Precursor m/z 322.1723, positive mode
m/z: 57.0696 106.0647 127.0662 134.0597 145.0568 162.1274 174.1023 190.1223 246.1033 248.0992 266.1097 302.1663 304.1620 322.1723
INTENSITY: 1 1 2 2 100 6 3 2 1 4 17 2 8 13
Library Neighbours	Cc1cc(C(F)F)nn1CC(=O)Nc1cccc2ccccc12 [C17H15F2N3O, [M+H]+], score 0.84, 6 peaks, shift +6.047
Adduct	[M+H]+
Candidate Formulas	C17H21F2N3O (-0.8 ppm), C14H28ClN3OS (+2.7 ppm), C20H20FN3 (+2.8 ppm), C10H18F3N9 (+4.0 ppm), C12H24FN5O2S (+4.8 ppm); 14 CHNOPSFCl formulas within 5 ppm
Formula	C17H21F2N3O
Fragments	304.1620 C17H20F2N3+; 266.1097 C13H14F2N3O+; 248.0992 C13H12F2N3+; 162.1274 C11H16N+; 145.0568 C6H7F2N2+
Groups	amide; benzene ring; pyrazole
Smiles	CCC(C)c1ccc(NC(=O)Cn2nc(C(F)F)cc2C)cc1
Instrument	Orbitrap ID-X
Collision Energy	30% (normalized)
